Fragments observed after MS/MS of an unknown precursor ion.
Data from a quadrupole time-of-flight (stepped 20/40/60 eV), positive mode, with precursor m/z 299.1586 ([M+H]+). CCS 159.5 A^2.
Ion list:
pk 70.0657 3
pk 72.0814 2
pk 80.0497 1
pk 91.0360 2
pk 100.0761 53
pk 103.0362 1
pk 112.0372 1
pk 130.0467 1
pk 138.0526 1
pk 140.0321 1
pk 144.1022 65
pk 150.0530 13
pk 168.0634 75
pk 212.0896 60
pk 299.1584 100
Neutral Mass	298.1504
Precursor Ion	C12H22F3N2O3+
Fragments	212.0896 C8H13F3NO2+; 168.0634 C6H9F3NO+; 144.1022 C7H14NO2+
Neutral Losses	C4H9NO (morpholine) to 212.0896
Diagnostic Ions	100.0761 = methylene-morpholinium, 70.0657 = pyrrolinium (proline/pyrrolidine immonium)
Formula	C12H21F3N2O3
Rdbe	2
Groups	alcohol; tertiary amine; morpholine; pyrrolidine; trifluoromethyl
Smiles	OC(CN1CCOCC1)CN1CCC(O)(C(F)(F)F)C1
